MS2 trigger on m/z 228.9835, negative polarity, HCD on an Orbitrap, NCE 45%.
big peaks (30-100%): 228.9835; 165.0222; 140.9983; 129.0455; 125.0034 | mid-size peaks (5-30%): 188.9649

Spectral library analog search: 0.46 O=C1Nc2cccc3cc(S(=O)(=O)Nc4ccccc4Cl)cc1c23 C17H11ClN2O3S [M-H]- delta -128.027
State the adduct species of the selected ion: [M-H]-
Formulas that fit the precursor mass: C5H5ClF2N2O4 (+0.8 ppm), C9H8ClO3P (+3.6 ppm), C8H7ClN2O2S (-3.9 ppm); 11 CHNOPSFCl formulas within 5 ppm
Neutral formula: C8H7ClN2O2S
Q: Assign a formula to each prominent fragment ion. 165.0222 C8H6ClN2-; 129.0455 C8H5N2-; 125.0034 C6H4ClN-
RDBE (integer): 6
Structure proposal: CC1=NS(=O)(=O)c2cc(Cl)ccc2N1
Putative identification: diazoxide
